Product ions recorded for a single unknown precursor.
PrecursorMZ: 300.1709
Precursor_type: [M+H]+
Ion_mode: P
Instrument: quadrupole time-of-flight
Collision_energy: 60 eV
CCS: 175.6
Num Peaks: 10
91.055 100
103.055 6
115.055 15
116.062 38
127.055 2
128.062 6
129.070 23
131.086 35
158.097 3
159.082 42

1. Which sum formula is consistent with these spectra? C17H21N3O2
2. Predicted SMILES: c1(C(C)(C)NC(C)=O)noc(-c2ccc3c(c2)CCCC3)n1
3. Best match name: N-{2-[5-(5,6,7,8-tetrahydronaphthalen-2-yl)-1,2,4-oxadiazol-3-yl]propan-2-yl}acetamide
